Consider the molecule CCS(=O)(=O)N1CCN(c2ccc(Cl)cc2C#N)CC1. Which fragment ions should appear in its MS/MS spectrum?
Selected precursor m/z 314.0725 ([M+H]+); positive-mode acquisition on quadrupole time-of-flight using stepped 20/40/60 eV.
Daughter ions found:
abundant:
179.0375,221.0721
less abundant:
144.0690,178.0422,314.0726
low abundance:
137.0034,164.0127,297.0463
Ion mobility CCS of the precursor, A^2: 167.7
